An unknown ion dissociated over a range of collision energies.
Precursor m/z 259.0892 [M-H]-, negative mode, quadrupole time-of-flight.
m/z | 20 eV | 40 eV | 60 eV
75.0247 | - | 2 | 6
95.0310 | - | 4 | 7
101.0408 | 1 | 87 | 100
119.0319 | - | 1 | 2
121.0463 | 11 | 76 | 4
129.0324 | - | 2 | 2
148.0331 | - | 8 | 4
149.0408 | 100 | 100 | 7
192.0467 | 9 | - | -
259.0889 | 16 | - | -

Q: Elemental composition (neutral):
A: C14H13FN2O2
Q: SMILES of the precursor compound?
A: CC(C#N)CNC(=O)C1=Cc2cc(F)ccc2OC1
Q: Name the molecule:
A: N-(2-cyano-2-methylethyl)-6-fluoro-2H-chromene-3-carboxamide
